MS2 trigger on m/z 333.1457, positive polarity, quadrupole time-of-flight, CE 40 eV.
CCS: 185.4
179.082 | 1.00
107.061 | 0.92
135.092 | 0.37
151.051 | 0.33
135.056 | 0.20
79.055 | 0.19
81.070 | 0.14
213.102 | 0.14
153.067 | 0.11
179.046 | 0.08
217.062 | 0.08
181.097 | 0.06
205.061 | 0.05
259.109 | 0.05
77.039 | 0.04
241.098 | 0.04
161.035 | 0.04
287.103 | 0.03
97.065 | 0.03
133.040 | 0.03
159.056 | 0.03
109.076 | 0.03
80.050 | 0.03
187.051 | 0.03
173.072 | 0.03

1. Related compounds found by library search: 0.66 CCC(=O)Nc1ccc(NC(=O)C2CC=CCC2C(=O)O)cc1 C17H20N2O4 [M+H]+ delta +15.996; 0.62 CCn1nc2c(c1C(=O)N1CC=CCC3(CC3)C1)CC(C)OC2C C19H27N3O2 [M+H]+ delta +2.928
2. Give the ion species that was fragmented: [M+H]+
3. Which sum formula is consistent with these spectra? C17H20N2O5
4. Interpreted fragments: 213.102 C13H13N2O+; 179.082 C9H11N2O2+; 151.051 C7H7N2O2+; 135.092 C8H11N2+; 135.056 C7H7N2O+; 107.061 C6H7N2+; 81.070 C6H9+; 79.055 C6H7+
5. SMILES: C(=O)(Nc1ccc(NC(=O)OCC)cc1)C1CC=CCC1C(=O)O
